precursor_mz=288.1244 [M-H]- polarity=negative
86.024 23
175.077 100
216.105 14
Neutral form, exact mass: 289.1314. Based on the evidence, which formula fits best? C16H19NO4. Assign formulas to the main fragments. 216.105 C13H14NO2-, 175.077 C11H11O2-, 86.024 C3H4NO2-. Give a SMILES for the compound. O=C(O)C1CN(C(=O)C2(Cc3ccccc3)CC2)CCO1. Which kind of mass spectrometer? Bruker timsTOF Pro 2. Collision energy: 40 eV. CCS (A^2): 167.7.
